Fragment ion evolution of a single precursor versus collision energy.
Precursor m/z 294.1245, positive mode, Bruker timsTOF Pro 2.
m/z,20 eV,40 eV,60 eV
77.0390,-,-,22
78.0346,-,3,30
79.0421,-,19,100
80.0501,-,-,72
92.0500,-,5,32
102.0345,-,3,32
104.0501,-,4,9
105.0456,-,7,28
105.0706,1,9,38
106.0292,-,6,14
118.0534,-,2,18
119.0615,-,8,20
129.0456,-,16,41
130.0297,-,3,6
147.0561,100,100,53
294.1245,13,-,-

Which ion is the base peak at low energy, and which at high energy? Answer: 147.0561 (C8H7N2O+) and 79.0421 (C5H5N+), respectively.
Question: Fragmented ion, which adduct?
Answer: [M+H]+
Question: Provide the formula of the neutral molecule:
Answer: C17H15N3O2
Question: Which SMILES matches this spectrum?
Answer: Cc1ccc(CNC(=O)c2cc(-c3cccnc3)on2)cc1
